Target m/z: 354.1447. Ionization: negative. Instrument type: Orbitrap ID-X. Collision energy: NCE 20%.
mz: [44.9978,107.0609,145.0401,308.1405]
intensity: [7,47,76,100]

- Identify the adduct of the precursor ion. [M+HCOO]-
- What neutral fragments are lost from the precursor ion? CH2O2 (formic acid from the adduct) to 308.1405
- Deduce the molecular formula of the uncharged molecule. C18H19N3O2
- Suggested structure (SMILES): O=C(CC1Nc2ccccc2NC1=O)NCCc1ccccc1
